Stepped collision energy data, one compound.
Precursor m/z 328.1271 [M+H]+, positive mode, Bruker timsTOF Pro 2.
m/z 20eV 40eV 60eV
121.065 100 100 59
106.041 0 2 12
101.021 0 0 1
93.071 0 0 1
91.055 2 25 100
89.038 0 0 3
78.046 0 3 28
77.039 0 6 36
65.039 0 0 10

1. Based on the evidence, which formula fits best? C15H16F3N3O2
2. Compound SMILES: COc1cccc(CN(C)C(=O)c2[nH]nc(C(F)(F)F)c2C)c1
3. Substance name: N-[(3-methoxyphenyl)methyl]-N,4-dimethyl-3-(trifluoromethyl)-1H-pyrazole-5-carboxamide
